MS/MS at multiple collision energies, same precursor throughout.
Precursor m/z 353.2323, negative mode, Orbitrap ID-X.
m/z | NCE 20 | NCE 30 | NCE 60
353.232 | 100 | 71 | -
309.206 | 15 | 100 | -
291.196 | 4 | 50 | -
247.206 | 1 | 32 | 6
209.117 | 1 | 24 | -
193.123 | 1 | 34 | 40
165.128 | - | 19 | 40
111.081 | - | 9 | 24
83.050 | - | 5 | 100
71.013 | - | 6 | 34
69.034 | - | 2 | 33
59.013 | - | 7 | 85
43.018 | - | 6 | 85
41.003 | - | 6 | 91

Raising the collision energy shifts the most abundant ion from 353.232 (C20H33O5-) to 83.050 (C5H7O-).
1. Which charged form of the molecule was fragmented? [M-H]-
2. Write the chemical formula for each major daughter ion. 309.206 C18H29O4-; 291.196 C18H27O3-; 247.206 C17H27O-; 209.117 C12H17O3-; 193.123 C12H17O2-; 165.128 C11H17O-; 111.081 C7H11O-; 83.050 C5H7O-
3. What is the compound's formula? C20H34O5
4. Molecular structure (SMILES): CCCCCC(O)C=CC1C(O)CC(O)C1CC=CCCCC(=O)O
5. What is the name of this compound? (Z)-7-[(1R,3R,5S)-3,5-dihydroxy-2-[(E,3S)-3-hydroxyoct-1-enyl]cyclopentyl]hept-5-enoic acid
6. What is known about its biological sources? Larix sibirica, Homo sapiens, Allium sativum and others
